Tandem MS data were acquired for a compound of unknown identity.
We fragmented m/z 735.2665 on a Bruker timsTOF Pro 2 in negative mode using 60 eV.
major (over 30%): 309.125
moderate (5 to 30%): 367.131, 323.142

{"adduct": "[2M-H]-", "formula": "C20H20N2O5", "smiles": "O=C(O)COc1cccc(CNC(=O)c2ccc(N3CCCC3=O)cc2)c1"}
